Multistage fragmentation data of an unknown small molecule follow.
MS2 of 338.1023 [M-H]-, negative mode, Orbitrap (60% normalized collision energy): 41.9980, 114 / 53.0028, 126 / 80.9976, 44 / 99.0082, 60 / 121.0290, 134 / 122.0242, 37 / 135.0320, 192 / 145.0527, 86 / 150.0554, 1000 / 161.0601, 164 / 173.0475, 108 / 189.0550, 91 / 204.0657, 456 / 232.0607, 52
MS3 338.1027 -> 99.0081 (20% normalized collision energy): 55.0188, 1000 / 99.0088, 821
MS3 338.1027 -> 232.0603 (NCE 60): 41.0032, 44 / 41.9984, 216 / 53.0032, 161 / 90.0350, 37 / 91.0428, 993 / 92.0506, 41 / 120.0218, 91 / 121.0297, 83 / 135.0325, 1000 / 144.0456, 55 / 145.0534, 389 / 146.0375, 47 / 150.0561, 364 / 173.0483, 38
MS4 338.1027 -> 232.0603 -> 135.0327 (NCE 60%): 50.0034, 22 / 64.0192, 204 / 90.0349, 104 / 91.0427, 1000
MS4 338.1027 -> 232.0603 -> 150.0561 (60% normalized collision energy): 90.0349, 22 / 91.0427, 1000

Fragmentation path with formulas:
C19H16NO5- -(C15H13NO2)-> C4H3O3-
C19H16NO5- -(C7H6O)-> C12H10NO4- -(C5H5O2)-> C7H5NO2-
C19H16NO5- -(C7H6O)-> C12H10NO4- -(C4H2O2)-> C8H8NO2-
Candidate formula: C19H17NO5
Structure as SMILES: COC(=O)c1ccc(NC(=O)C2CC(=O)OC2c2ccccc2)cc1
